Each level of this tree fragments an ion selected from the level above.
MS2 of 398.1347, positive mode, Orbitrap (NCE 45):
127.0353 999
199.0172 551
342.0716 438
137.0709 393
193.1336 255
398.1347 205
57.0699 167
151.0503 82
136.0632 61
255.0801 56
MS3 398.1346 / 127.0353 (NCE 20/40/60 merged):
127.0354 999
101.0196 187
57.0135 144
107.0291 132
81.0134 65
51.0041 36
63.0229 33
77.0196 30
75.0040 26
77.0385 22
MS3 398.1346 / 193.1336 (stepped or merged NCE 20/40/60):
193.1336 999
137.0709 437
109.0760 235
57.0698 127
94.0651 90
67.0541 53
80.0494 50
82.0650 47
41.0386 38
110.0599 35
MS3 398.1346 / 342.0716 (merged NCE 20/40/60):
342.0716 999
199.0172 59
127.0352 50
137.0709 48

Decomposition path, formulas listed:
C18H22F2N3O3S+, minus C11H17N3O3S gives C7H5F2+
C18H22F2N3O3S+, minus C7H5F2NO2S gives C11H17N2O+
C18H22F2N3O3S+, minus C4H8 gives C14H14F2N3O3S+
Q: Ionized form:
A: [M+H]+
Q: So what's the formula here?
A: C18H21F2N3O3S
Q: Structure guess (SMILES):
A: CC(C)CN1CCn2cc(S(=O)(=O)NCc3ccc(F)cc3F)cc2C1=O
